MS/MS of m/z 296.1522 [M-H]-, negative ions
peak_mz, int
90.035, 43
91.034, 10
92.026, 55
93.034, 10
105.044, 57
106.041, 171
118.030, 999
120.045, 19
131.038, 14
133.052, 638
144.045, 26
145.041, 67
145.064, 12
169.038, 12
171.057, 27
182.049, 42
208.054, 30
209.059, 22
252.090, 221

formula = C16H19N5O
fragments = 252.090 C13H10N5O-; 133.052 C6H5N4-
smiles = C(CC)(Nc1ccc2nnc(C)n2n1)c1ccc(OC)cc1
name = N-[1-(4-methoxyphenyl)propyl]-3-methyl-[1,2,4]triazolo[4,3-b]pyridazin-6-amine
instrument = Bruker timsTOF Pro 2
collision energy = 60 eV
ccs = 176.3
